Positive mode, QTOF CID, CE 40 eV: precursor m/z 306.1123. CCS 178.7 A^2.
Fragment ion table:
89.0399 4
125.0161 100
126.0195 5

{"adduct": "[M+H]+", "precursor_ion": "C14H17ClN5O+", "formula": "C14H16ClN5O", "smiles": "C1CC1CNC(=O)Nc1ncn(Cc2ccc(Cl)cc2)n1"}
